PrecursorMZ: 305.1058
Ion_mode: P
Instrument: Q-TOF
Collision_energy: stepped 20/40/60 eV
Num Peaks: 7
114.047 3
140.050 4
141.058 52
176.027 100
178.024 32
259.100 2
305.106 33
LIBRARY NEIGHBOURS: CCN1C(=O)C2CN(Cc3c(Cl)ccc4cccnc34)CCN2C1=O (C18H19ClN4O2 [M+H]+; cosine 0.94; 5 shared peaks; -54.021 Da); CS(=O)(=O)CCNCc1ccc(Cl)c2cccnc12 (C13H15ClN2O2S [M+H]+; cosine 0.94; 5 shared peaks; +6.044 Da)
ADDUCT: [M+H]+
NEUTRAL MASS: 304.0979
FORMULA: C16H17ClN2O2
PRECURSOR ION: C16H18ClN2O2+
FRAGMENTS: 176.027 C10H7ClN+, 141.058 C10H7N+, 140.050 C10H6N+
SMILES: Clc1ccc(CN2CCCCC2C(=O)O)c2ncccc12
NAME: 1-[(5-chloroquinolin-8-yl)methyl]piperidine-2-carboxylic acid
